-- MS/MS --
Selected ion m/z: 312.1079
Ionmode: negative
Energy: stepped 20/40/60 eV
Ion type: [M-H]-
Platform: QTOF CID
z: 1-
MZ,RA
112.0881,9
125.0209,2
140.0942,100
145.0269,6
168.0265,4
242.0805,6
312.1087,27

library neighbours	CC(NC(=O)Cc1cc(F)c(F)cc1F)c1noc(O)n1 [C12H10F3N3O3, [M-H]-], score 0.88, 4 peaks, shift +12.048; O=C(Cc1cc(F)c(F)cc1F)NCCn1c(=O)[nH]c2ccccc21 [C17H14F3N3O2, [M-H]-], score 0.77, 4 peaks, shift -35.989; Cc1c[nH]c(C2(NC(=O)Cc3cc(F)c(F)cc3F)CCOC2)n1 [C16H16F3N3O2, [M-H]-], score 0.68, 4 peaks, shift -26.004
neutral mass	313.1150
formula	C13H14F3N5O
smiles	CCCC(NC(=O)Cc1cc(F)c(F)cc1F)c1nnn[nH]1
